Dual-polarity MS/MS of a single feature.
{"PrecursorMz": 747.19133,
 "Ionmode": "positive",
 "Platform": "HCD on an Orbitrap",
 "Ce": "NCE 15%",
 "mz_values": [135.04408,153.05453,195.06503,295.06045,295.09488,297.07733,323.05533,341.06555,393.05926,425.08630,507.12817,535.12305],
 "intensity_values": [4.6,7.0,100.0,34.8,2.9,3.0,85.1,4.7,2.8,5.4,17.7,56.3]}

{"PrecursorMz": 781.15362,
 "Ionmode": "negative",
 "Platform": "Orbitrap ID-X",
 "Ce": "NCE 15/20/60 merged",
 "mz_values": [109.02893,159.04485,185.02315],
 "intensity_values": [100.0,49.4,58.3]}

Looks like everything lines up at 746.1841 from 747.19133 as [M+H]+; 746.1842 from 781.15362 as [M+Cl]- neutral.
Formula: C38H34O16
Fragments: from the [M+H]+ precursor, 535.12305 C28H23O11+; 507.12817 C27H23O10+; 323.05533 C18H11O6+; 295.06045 C17H11O5+; 195.06503 C10H11O4+
Np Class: Shikimates and Phenylpropanoids / Lignans
Smiles: COC(=O)C(Cc1ccc(O)c(O)c1)OC(=O)C=Cc1ccc(O)c2c1C(C(=O)OC(Cc1ccc(O)c(O)c1)C(=O)OC)C(c1ccc(O)c(O)c1)O2
Name: Dimethyl lithospermate B
